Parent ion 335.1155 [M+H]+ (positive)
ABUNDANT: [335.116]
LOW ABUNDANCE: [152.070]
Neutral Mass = 334.1084
Formula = C17H19ClN2O3
Smiles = Cc1nc(C(C)C)oc1C(=O)N1CC(C)Oc2c(Cl)cccc21
Instrument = Orbitrap ID-X
Collision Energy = NCE 20
